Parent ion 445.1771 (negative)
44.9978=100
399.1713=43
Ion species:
[M+HCOO]-
Formula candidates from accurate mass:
C25H24N2O3 (+0.5 ppm), C19H38Cl2S2 (-0.8 ppm), C15H31ClFN4O3P (-4.3 ppm), C16H31Cl2FN4O2 (-4.8 ppm); 55 CHNOPSFCl formulas within 5 ppm
Give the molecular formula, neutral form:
C25H24N2O3
Which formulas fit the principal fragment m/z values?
399.1713 C25H23N2O3-
Losses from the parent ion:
CH2O2 (formic acid from the adduct) to 399.1713
SMILES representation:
c1(C(=O)NCC(C)c2ccccc2)ccc2c(c1)N(CC)C(=O)c1ccccc1O2
Identify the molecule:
10-ETHYL-11-OXO-N-(2-PHENYLPROPYL)-10,11-DIHYDRODIBENZO[B,F][1,4]OXAZEPINE-8-CARBOXAMIDE
Instrument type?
Orbitrap ID-X
CE:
NCE 15%
